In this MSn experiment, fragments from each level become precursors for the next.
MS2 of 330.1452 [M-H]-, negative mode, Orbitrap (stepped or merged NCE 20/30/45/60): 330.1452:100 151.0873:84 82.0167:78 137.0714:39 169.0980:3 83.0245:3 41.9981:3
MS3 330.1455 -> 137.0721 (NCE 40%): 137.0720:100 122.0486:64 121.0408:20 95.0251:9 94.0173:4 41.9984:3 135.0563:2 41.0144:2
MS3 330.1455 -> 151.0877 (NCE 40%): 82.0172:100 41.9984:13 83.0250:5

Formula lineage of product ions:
C17H20N3O4- -(C10H11NO3)-> C7H9N2O-
C17H20N3O4- -(C9H9NO3)-> C8H11N2O-
Formula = C17H21N3O4
Smiles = COc1cc(NC(=O)Cn2cnc(C(C)C)cc2=O)cc(OC)c1
